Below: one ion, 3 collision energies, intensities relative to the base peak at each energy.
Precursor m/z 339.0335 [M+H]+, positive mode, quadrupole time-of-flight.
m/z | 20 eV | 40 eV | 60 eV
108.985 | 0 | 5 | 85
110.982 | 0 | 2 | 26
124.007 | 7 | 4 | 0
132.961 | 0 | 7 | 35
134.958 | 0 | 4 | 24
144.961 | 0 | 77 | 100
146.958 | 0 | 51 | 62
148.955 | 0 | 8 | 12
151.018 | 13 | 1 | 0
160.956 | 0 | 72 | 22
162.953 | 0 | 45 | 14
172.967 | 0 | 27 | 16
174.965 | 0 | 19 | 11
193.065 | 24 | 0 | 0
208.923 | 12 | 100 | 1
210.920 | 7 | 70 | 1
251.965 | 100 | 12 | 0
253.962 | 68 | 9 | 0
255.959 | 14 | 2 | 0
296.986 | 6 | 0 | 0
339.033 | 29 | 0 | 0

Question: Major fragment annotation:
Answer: 251.965 C8H8Cl2NO2S+, 208.923 C6H3Cl2O2S+, 193.065 C6H13N2O3S+, 108.985 C6H2Cl+
Question: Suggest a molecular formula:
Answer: C12H16Cl2N2O3S
Question: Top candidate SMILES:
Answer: CC(C)NC(=O)C(C)NS(=O)(=O)c1c(Cl)cccc1Cl
Question: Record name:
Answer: 2-(2,6-dichlorobenzenesulfonamido)-N-(propan-2-yl)propanamide
